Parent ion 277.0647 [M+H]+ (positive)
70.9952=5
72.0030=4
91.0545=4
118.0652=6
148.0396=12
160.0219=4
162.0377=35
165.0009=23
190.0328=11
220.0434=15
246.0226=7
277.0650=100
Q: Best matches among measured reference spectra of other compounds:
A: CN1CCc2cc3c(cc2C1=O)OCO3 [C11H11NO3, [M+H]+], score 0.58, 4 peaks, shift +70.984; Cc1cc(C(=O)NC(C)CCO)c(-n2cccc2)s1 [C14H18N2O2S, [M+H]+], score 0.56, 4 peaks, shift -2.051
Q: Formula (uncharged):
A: C13H12N2O3S
Q: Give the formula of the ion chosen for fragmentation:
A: C13H13N2O3S+
Q: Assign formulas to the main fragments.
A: 246.0226 C12H8NO3S+, 220.0434 C11H10NO2S+, 190.0328 C10H8NOS+, 162.0377 C9H8NS+, 160.0219 C9H6NS+
Q: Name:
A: 2-(1,3-dioxaindan-5-yl)-N,4-dimethyl-1,3-thiazole-5-carboxamide
Q: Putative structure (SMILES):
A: CNC(=O)c1sc(-c2ccc3c(c2)OCO3)nc1C
Q: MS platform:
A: Bruker timsTOF Pro 2
Q: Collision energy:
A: stepped 20/40/60 eV
Q: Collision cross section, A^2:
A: 161.1
